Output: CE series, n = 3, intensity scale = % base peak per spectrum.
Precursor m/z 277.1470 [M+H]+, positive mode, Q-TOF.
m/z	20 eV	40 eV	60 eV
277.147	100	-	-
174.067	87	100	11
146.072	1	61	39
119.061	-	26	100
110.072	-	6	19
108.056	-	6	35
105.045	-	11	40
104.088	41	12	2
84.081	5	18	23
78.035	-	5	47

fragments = 174.067 C9H8N3O+; 146.072 C8H8N3+; 104.088 C5H11FN+; 84.081 C5H10N+
formula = C14H17FN4O
smiles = Cc1cc2ncc(C(=O)N3CCC(C)(F)C3)c(C)n2n1
name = 1-{2,7-dimethylpyrazolo[1,5-a]pyrimidine-6-carbonyl}-3-fluoro-3-methylpyrrolidine
